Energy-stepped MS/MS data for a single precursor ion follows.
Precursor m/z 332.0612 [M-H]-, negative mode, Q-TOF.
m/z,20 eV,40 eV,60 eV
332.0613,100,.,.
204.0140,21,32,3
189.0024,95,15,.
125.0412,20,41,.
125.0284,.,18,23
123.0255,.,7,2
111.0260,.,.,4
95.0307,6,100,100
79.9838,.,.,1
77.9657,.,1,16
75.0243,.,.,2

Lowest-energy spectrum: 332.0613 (C13H15FNO6S-) on top. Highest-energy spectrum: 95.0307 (C6H4F-) on top.
FORMULA	C13H16FNO6S
SMILES	COc1ccc(F)cc1S(=O)(=O)NC(C(=O)O)C1CCOC1
